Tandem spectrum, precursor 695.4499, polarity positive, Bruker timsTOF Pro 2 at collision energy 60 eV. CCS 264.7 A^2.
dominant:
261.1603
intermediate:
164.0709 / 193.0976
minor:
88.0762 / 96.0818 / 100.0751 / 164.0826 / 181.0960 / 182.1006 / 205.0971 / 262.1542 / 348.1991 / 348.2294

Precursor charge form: [2M+H]+. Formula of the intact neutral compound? C19H29N3O3. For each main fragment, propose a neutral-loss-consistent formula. 348.2294 C19H30N3O3+, 261.1603 C15H21N2O2+, 193.0976 C10H13N2O2+, 164.0709 C9H10NO2+, 100.0751 C5H10NO+, 88.0762 C4H10NO+. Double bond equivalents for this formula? 7. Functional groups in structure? amide, tertiary amine, pyridine, piperidine, morpholine. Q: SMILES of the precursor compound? CC(C)c1cc(C(=O)N2CCC(C)(N3CCOCC3)CC2)cc(O)n1. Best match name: 4-[4-methyl-4-(morpholin-4-yl)piperidine-1-carbonyl]-6-(propan-2-yl)pyridin-2-ol.
